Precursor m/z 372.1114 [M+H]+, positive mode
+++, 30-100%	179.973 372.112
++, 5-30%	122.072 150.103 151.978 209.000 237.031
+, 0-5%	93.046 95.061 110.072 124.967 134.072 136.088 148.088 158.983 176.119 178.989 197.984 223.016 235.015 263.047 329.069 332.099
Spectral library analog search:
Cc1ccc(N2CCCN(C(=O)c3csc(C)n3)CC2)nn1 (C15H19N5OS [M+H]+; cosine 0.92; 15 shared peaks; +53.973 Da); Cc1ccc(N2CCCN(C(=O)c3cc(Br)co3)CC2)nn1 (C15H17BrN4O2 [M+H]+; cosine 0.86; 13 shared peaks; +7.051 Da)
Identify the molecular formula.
C15H16F3N5OS
SMILES:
Cc1ccc(N2CCCN(C(=O)c3ncsc3C(F)(F)F)CC2)nn1
MS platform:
Bruker timsTOF Pro 2
Energy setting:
20/40/60 eV combined
